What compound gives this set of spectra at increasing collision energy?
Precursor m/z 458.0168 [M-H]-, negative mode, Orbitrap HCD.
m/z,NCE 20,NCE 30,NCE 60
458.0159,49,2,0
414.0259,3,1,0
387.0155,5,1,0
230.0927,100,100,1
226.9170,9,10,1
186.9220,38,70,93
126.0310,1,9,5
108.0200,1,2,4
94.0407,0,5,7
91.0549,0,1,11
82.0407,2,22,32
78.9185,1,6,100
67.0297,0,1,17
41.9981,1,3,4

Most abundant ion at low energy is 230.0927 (C12H12N3O2-); at high energy it is 78.9185 (Br-).
Composition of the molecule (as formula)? C20H18BrN3O3S
Output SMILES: O=C(CSc1ccc(Br)cc1)Nc1cn(CCc2ccccc2)nc1C(=O)O
